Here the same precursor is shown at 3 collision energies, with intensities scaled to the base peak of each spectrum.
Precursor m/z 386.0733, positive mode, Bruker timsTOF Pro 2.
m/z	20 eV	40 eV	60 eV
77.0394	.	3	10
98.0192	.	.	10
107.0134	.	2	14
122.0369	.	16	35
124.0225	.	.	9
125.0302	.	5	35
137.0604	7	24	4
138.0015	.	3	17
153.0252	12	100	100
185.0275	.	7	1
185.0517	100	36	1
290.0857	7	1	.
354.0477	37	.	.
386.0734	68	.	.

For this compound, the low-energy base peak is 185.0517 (C8H11NO2S+) and the high-energy base peak is 153.0252 (C7H7NOS+).
adduct	[M+H]+
fragments	354.0477 C15H16NO5S2+; 185.0517 C8H11NO2S+; 153.0252 C7H7NOS+; 138.0015 C6H4NOS+; 137.0604 C8H9O2+; 125.0302 C6H7NS+; 122.0369 C7H6O2+; 77.0394 C6H5+
formula	C16H19NO6S2
smiles	COC(=O)c1c(NS(=O)(=O)c2cc(OC)cc(OC)c2)sc(C)c1C
